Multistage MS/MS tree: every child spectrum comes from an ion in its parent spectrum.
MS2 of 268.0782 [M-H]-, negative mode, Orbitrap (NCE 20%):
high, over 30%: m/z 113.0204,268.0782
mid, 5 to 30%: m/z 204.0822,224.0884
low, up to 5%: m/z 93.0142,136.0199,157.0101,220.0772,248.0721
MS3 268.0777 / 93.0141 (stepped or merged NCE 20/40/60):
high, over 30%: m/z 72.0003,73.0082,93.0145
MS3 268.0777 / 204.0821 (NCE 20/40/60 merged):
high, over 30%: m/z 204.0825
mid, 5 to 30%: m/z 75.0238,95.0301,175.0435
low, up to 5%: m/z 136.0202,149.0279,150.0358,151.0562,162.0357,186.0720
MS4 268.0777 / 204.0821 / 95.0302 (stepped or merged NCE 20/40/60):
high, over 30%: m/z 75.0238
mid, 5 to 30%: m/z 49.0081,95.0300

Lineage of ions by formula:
C13H12F2NO3-, minus C7H10FNO3 gives C6H2F-
C13H12F2NO3-, minus CHFO2 gives C12H11FNO-, minus C6H7NO gives C6H4F-
- Which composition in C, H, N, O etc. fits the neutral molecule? C13H13F2NO3
- Which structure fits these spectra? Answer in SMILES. c1(F)ccc(F)c(C(=O)NC2(C(=O)O)CCCC2)c1
